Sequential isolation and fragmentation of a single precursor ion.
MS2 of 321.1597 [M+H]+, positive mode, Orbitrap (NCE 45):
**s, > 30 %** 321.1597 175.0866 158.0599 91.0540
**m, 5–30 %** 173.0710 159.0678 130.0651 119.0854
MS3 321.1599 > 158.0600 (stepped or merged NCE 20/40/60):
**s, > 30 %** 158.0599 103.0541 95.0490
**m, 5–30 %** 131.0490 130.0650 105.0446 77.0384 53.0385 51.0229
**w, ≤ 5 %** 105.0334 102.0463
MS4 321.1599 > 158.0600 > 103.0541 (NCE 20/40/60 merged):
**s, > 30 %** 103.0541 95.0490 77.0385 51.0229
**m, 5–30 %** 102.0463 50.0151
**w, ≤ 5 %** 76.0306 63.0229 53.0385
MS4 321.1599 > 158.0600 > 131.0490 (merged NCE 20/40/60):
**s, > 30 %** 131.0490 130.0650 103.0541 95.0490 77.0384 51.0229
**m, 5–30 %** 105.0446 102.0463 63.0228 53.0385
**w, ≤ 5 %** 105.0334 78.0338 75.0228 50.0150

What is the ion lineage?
C20H21N2O2+ -(C10H13NO)-> C10H8NO+ -(C2HNO)-> C8H7+
C20H21N2O2+ -(C10H13NO)-> C10H8NO+ -(CHN)-> C9H7O+
Which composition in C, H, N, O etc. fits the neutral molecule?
C20H20N2O2
Elucidated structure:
CCC(C(=O)NCc1ccc(-c2ccoc2)nc1)c1ccccc1
